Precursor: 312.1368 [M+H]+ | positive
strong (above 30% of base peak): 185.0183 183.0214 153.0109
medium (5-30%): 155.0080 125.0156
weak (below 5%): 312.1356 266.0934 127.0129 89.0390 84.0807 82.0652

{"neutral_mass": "311.1288", "formula": "C16H22ClNO3", "fragments": "183.0214 C9H8ClO2+; 153.0109 C8H6ClO+; 125.0156 C7H6Cl+; 82.0652 C5H8N+", "diagnostic_ions": "125.0156 = chlorobenzyl", "smiles": "O(C)C(=O)c1ccc(Cl)c(CN2CCC(OCC)CC2)c1", "instrument": "Bruker timsTOF Pro 2", "collision_energy": "40 eV", "ccs": "175.1"}
